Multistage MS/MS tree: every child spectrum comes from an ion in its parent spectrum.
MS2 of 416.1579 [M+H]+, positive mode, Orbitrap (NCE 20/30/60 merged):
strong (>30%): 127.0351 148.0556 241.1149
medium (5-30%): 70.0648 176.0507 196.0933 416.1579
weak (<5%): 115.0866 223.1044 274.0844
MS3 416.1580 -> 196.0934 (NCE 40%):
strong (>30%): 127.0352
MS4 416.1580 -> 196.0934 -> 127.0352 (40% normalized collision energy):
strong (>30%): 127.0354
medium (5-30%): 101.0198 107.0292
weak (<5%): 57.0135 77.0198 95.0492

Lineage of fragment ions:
C22H21F3N3O2+ -(C11H9FN2O2)-> C11H12F2N+ -(C4H7N)-> C7H5F2+
1. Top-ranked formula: C22H20F3N3O2
2. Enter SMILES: O=C(Cc1c[nH]c2ccc(F)cc12)NC1CCCN(Cc2ccc(F)cc2F)C1=O
